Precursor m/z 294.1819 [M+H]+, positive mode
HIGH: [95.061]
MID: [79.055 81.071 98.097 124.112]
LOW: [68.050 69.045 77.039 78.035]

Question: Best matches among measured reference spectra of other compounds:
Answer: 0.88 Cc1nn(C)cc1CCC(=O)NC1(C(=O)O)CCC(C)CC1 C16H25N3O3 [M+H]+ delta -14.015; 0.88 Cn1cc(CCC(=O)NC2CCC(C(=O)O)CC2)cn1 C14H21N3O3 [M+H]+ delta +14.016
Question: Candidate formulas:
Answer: C15H23N3O3 (+2.3 ppm), C13H28NO4P (-3.3 ppm), C9H24N7O2P (+5.8 ppm); 13 CHNOPSFCl formulas within 10 ppm
Question: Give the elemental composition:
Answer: C15H23N3O3
Question: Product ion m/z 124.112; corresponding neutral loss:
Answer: C7H10N2O3
Question: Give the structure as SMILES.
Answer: C1(NC(=O)C(C)n2cccn2)(C(=O)OCC)CCCCC1
Question: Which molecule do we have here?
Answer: ethyl 1-[2-(1H-pyrazol-1-yl)propanamido]cyclohexane-1-carboxylate
Question: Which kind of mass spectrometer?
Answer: Bruker timsTOF Pro 2
Question: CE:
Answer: 60 eV
Question: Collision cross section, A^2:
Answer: 168.7
